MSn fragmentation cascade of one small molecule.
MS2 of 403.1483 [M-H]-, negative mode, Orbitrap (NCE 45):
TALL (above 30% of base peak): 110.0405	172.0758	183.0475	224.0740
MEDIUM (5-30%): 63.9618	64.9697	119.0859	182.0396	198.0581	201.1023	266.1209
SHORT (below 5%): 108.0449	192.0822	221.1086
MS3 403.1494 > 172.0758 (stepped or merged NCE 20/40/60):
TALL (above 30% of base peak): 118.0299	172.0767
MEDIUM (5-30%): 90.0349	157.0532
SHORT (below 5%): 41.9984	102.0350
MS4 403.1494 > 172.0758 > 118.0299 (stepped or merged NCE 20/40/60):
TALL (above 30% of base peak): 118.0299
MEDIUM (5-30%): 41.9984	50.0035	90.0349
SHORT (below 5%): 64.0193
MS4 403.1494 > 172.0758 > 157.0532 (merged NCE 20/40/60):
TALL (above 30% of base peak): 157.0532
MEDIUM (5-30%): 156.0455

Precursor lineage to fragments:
C21H24FN2O3S- -(C10H14FNO2S)-> C11H10NO- -(C4H6)-> C7H4NO-
C21H24FN2O3S- -(C10H14FNO2S)-> C11H10NO- -(CH3)-> C10H7NO-
formula: C21H25FN2O3S
smiles: Cc1cc(C)c(S(=O)(=O)N2CCCC(C(=O)Nc3ccccc3F)C2)c(C)c1
